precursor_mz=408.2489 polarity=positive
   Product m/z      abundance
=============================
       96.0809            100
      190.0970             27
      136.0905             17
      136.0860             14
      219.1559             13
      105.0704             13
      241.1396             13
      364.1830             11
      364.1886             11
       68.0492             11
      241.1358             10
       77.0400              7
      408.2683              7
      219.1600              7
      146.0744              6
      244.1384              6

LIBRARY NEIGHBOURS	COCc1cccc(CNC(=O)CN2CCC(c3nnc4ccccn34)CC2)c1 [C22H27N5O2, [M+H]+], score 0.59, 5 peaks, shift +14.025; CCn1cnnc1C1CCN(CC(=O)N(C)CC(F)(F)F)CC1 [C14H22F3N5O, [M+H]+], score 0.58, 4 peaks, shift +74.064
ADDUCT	[M+Na]+
CANDIDATE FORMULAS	C20H31N7O (+1.7 ppm), C20H39N3S2 (+3.0 ppm), C19H36ClN5O (-3.0 ppm), C22H37F2NS (-4.7 ppm); 28 CHNOPSFCl formulas within 10 ppm
FORMULA	C20H31N7O
PRECURSOR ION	C20H31N7NaO+
FRAGMENTS	364.1830 C17H23N7NaO+; 219.1559 C10H20N4Na+; 190.0970 C10H12N3O+; 136.0860 C7H10N3+; 96.0809 C6H10N+
GROUPS	tertiary amine, piperidine
SMILES	CC(C)N(C)c1cnn(C2CCCN(Cc3nnc(C4CC4)n3C)C2)c(=O)c1
INSTRUMENT	Bruker timsTOF Pro 2
COLLISION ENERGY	60 eV
CCS	207.0
